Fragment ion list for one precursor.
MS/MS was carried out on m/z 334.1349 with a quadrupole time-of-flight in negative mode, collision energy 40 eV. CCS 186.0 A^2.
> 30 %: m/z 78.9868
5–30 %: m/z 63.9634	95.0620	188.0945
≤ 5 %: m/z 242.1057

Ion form [M-H]-; neutral M computed as 334.1349 + 1.0073 = 335.1422.
48 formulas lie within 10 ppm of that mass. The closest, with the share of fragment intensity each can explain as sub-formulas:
C15H21N5O2S +1.7 ppm, 100%
C13H26N3O3PS -3.2 ppm, 100%
C14H26ClN3O2S -3.7 ppm, 100%
C14H25NO6S +5.7 ppm, 95%
Tie-break: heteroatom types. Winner C15H21N5O2S (+1.7 ppm, RDBE 8); runner-up C13H26N3O3PS needs more element kinds.
Identify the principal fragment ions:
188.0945 C9H10N5-, loss of C6H10O2S
95.0620 C5H7N2-, loss of C10H13N3O2S
78.9868 CH3O2S-, loss of C14H17N5
63.9634 O2S-, loss of C15H20N5
Possible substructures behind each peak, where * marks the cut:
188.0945 *Nc1ccc(-n2nc(C)cc2C)nn1
95.0620 *n1nc(C)cc1C
78.9868 *S(C)(=O)=O
Assigned: 6-(3,5-dimethyl-1H-pyrazol-1-yl)-N-{[1-(methanesulfonylmethyl)cyclopropyl]methyl}pyridazin-3-amine / C15H21N5O2S / O=S(C)(=O)CC1(CNc2ccc(-n3nc(C)cc3C)nn2)CC1
